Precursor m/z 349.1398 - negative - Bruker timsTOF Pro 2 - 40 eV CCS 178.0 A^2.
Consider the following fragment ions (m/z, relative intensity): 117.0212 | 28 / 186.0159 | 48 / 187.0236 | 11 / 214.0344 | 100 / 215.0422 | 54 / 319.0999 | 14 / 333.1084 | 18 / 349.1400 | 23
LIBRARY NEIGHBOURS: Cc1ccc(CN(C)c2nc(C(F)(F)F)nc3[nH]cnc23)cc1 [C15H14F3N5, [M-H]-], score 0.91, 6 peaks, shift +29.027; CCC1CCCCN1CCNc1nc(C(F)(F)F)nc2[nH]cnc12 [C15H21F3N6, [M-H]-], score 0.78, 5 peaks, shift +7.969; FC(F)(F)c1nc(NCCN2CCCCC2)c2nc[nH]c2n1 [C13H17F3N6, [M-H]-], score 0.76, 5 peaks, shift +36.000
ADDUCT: [M-H]-
FORMULA: C16H17F3N6
FRAGMENTS: 333.1084 C15H12F3N6-, 214.0344 C7H3F3N5-, 117.0212 C5HN4-
RDBE: 10
GROUPS: aniline nitrogen; benzene ring; imidazole; pyrimidine; trifluoromethyl
SMILES: CN(C)c1cccc(CN(C)c2nc(C(F)(F)F)nc3[nH]cnc23)c1
